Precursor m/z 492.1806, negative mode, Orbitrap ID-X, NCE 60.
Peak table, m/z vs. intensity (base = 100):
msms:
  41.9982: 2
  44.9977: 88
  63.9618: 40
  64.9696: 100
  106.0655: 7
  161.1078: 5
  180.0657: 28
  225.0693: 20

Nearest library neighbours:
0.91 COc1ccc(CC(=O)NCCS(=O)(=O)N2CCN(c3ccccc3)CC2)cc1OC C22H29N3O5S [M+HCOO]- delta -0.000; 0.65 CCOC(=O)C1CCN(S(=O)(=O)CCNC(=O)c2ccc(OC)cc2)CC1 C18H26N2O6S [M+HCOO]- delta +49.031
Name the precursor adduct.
[M+HCOO]-
Monoisotopic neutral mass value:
447.1828
Neutral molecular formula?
C22H29N3O5S
Which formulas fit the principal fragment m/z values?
225.0693 C10H13N2O2S-, 161.1078 C10H13N2-, 64.9696 HO2S-, 63.9618 O2S-
Name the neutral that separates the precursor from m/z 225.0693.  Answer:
C13H17NO5
Which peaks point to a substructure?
41.9982 = cyanate
Q: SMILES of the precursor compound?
COc1cc(OC)cc(C(=O)NCCCS(=O)(=O)N2CCN(c3ccccc3)CC2)c1
